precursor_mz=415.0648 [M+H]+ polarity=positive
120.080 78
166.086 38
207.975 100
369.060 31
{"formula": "C20H19BrN2O3", "groups": "carboxylic acid, amide, benzene ring, indole, aryl bromide", "smiles": "O=C(CCn1ccc2cc(Br)ccc21)NC(Cc1ccccc1)C(=O)O", "instrument": "Orbitrap ID-X", "collision_energy": "merged NCE 20/30/60"}
